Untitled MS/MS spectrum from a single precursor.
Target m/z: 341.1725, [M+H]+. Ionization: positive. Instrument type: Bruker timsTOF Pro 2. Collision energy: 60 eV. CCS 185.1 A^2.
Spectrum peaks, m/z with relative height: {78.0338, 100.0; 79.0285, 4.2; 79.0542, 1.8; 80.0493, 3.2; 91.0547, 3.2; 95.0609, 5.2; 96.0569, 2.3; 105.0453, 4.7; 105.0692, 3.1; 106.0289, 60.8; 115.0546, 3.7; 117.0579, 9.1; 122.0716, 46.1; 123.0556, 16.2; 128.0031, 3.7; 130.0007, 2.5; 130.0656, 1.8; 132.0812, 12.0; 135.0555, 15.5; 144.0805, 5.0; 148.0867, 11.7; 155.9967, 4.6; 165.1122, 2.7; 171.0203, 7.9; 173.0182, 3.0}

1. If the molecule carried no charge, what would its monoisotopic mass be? 340.1648
2. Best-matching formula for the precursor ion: C17H21N6O2+
3. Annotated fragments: 135.0555 C7H7N2O+, 123.0556 C6H7N2O+, 122.0716 C6H8N3+, 106.0289 C6H4NO+, 78.0338 C5H4N+
4. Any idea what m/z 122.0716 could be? C6H8N3+
5. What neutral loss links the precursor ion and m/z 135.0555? C10H14N4O
6. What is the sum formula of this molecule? C17H20N6O2
7. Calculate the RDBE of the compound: 11
8. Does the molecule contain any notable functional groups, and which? amide; aniline nitrogen; pyridine; piperazine; pyrimidine
9. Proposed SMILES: C1CN(C(=O)CCNC(=O)c2ccccn2)CCN1c1ncccn1
